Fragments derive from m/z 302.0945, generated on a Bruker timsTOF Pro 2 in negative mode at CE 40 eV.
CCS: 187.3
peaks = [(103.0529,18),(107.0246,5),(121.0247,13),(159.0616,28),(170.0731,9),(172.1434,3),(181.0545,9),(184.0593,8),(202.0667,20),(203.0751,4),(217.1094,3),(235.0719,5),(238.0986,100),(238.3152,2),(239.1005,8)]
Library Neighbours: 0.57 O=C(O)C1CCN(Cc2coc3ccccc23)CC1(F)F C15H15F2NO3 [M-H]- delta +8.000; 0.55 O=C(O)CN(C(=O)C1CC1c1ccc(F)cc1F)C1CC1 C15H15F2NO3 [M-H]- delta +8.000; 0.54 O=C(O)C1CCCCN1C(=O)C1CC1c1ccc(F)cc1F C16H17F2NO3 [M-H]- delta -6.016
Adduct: [M-H]-
Neutral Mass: 303.1019
Formula: C15H14FN3O3
Fragments: 238.0986 C14H12N3O-, 181.0545 C9H8FNO2-, 107.0246 C5H3N2O-
Smiles: Cn1cc(C(=O)N2CCc3cc(F)c(C(=O)O)cc3C2)cn1
